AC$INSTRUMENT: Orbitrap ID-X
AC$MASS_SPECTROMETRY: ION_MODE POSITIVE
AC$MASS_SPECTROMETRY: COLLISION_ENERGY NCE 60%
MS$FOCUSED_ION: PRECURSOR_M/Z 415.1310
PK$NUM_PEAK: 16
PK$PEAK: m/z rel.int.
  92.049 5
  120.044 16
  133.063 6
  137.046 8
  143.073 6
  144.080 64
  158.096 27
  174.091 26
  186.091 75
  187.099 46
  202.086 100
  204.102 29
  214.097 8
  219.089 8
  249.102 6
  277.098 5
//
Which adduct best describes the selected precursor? [M+H]+
Molecular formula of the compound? C21H22N2O5S
Best-matching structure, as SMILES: c12c3cc(S(=O)(=O)Nc4ccccc4C(=O)OCC)cc1CCC(=O)N2CCC3
